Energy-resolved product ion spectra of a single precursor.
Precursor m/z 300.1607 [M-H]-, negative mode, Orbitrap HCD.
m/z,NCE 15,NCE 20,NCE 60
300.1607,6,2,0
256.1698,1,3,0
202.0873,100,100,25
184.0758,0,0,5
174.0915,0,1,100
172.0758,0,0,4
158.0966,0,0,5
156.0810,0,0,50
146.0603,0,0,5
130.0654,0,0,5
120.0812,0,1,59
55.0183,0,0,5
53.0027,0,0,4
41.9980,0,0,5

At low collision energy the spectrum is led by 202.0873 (C12H12NO2-); at high energy, 174.0915 (C11H12NO-) takes over.
{"fragments": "202.0873 C12H12NO2-, 174.0915 C11H12NO-, 156.0810 C11H10N-, 120.0812 C8H10N-", "formula": "C18H23NO3", "smiles": "Cc1ccc(C)c(NC(=O)C2CC(=O)OC23CCCCC3)c1", "name": "N-(2,5-dimethylphenyl)-2-oxo-1-oxaspiro[4.5]decane-4-carboxamide"}
